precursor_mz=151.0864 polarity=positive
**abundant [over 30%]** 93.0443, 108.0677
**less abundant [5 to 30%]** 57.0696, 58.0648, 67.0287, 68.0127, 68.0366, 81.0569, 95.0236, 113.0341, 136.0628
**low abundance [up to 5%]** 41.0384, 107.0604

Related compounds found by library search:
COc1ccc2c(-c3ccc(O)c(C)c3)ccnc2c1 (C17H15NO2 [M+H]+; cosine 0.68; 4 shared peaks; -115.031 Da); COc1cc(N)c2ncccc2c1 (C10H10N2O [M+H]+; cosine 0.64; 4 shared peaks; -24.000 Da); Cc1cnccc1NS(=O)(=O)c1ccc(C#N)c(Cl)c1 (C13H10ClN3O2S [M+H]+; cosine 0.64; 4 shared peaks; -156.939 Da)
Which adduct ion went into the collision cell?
[M+H-H2O]+
Identify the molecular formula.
C8H12N2O2
Which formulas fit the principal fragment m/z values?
108.0677 C6H8N2+; 93.0443 C5H5N2+; 57.0696 C4H9+
Which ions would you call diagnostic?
57.0696 = butyl cation
Write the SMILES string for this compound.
CC(C)(C)c1[nH]cnc1C(=O)O
Instrument:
Orbitrap ID-X
Which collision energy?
NCE 45
